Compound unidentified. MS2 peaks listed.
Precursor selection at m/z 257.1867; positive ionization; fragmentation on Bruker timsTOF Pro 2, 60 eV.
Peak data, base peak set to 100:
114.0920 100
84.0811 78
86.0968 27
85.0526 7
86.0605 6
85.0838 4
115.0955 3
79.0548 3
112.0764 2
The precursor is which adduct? [M+H]+. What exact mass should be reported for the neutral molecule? 256.1787. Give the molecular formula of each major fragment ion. 114.0920 C6H12NO+; 86.0968 C5H12N+; 86.0605 C4H8NO+; 85.0526 C4H7NO+; 84.0811 C5H10N+. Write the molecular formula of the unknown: C13H24N2O3. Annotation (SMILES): CCN1CCOCC1C(=O)NCC1(CCO)CC1.
